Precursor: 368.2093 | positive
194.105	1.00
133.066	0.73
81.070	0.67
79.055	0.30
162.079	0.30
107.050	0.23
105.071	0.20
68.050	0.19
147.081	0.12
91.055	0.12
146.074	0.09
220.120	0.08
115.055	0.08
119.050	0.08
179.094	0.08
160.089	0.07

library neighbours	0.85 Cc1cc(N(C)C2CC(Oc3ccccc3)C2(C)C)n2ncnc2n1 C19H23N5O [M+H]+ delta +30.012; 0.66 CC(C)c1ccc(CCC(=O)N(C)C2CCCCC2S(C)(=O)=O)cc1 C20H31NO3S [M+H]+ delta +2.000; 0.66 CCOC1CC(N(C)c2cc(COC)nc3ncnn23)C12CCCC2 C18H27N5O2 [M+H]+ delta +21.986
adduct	[M+H]+
formula	C20H25N5O2
precursor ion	C20H26N5O2+
fragments	194.105 C8H12N5O+; 162.079 C7H8N5+; 133.066 C9H9O+; 81.070 C6H9+; 79.055 C6H7+
smiles	COCc1cc(N(C)C2CC(Oc3ccccc3)C2(C)C)n2ncnc2n1
instrument	Bruker timsTOF Pro 2
collision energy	40 eV
ccs	193.7
